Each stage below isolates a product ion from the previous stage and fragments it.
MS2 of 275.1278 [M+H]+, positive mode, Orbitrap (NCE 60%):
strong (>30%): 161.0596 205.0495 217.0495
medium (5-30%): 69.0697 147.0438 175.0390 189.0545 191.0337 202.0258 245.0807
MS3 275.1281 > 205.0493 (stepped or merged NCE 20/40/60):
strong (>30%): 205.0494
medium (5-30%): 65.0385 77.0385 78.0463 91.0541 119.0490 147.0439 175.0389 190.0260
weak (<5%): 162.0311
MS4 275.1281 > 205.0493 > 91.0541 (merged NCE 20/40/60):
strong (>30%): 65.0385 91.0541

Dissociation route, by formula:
C16H19O4+ -(C5H10)-> C11H9O4+
Question: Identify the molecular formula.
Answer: C16H18O4
Question: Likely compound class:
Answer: Phenylpropanoids and polyketides > Coumarins and derivatives
Question: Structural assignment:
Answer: COc1cc2oc(=O)ccc2c(OC)c1CC=C(C)C
Question: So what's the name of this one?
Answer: Toddaculin
Question: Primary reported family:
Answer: Rutaceae
